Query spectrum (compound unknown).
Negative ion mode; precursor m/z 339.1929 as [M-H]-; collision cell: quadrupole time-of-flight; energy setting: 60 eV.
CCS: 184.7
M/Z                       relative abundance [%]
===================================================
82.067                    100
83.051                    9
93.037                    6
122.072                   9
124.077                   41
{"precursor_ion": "C17H27N2O5-", "fragments": "124.077 C7H10NO-, 122.072 C8H10O-, 83.051 C5H7O-, 82.067 C5H8N-", "formula": "C17H28N2O5", "smiles": "COCCC1(C(=O)N2CCN(C3(C(=O)O)CCOC3)CC2)CCC1", "name": "3-{4-[1-(2-methoxyethyl)cyclobutanecarbonyl]piperazin-1-yl}oxolane-3-carboxylic acid"}
